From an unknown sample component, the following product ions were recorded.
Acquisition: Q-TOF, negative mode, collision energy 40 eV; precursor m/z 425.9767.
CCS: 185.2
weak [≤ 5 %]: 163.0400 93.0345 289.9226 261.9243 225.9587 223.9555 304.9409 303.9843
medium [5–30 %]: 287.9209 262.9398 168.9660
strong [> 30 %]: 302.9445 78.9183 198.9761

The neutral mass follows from [M-H]- as 425.9767 + 1.0073 = 426.9840 Da.
Elemental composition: C15H14BrN3O5S, +0.5 ppm, RDBE 10.
Annotated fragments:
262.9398 C8H8BrO3S-, loss of C7H5N3O2
198.9761 C8H8BrO-, loss of C7H5N3O4S
168.9660 C7H6Br-, loss of C8H7N3O5S
78.9183 Br-, loss of C15H13N3O5S; bromide
The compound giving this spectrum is 5-bromo-2-methoxy-4-methyl-N-[5-(2-methylfuran-3-yl)-1,3,4-oxadiazol-2-yl]benzene-1-sulfonamide, C15H14BrN3O5S, SMILES n1nc(-c2ccoc2C)oc1NS(=O)(=O)c1cc(Br)c(C)cc1OC.
